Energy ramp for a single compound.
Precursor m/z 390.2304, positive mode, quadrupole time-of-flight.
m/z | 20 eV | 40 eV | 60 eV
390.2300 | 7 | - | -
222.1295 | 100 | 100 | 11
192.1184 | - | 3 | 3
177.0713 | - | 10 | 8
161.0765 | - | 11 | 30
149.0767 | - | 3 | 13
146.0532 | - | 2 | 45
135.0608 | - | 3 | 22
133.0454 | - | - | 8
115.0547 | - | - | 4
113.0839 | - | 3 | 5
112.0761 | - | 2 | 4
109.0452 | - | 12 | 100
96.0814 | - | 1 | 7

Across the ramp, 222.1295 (C13H17FNO+) is the base peak at the low end and 109.0452 (C7H6F+) at the high end.
{"adduct": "[M+H]+", "fragments": "222.1295 C13H17FNO+; 161.0765 C11H10F+; 149.0767 C10H10F+; 146.0532 C10H7F+; 135.0608 C9H8F+; 109.0452 C7H6F+", "formula": "C20H28FN5O2", "smiles": "OCC1(Cc2ccc(F)cc2)CCN(Cc2nnnn2CC2CCOCC2)C1"}
